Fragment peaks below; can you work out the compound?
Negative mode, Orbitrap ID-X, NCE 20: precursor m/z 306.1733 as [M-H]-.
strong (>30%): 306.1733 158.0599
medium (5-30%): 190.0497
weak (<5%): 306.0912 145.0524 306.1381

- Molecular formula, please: C18H21N5
- Substructures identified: tertiary amine, benzene ring, pyridine, pyrimidine
- Proposed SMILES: Cc1ccc(C(CNc2ncnc3ncccc23)N(C)C)cc1
